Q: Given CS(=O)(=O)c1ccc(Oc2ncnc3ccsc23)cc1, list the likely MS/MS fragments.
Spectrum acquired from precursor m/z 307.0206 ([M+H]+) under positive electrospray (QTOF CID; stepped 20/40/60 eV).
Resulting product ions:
# High (> 30 %)
126.001 228.036 307.021
# Mid (5–30 %)
70.995 98.006 153.012
# Low (≤ 5 %)
103.041 124.993 127.997 182.028 227.027
Collision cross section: 174.7
